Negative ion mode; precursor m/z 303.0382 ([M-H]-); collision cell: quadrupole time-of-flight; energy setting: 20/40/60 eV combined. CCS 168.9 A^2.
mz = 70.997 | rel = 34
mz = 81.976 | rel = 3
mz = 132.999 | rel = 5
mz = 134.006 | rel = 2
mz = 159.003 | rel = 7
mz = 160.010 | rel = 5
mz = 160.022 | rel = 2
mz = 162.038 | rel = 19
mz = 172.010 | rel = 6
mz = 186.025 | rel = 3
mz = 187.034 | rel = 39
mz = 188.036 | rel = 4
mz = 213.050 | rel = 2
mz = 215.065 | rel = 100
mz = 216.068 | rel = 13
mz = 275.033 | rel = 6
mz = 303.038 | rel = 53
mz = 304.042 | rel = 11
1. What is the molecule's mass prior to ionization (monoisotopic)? 304.0453
2. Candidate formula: C13H12N4OS2
3. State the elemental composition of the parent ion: C13H11N4OS2-
4. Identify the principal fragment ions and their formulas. 187.034 C10H7N2S-, 162.038 C9H8NS-, 159.003 C8H3N2S-
5. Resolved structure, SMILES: c1(NC(=O)c2snnc2C)sc2c(c1C#N)CCCC2
